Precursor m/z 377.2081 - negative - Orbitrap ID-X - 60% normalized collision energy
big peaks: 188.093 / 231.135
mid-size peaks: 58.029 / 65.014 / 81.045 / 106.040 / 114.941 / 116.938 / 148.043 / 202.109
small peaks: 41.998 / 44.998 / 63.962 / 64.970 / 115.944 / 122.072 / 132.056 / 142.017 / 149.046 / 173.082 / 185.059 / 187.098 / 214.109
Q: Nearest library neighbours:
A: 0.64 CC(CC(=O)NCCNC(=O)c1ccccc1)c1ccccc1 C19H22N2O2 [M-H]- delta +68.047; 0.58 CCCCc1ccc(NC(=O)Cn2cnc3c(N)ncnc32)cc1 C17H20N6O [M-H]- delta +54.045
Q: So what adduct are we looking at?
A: [M-H]-
Q: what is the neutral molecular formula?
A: C21H26N6O
Q: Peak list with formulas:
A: 231.135 C11H15N6-; 202.109 C10H12N5-; 188.093 C9H10N5-
Q: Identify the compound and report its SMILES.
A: Cc1nc(NCCNC(=O)CCCc2ccccc2)cc(-n2ccnc2C)n1
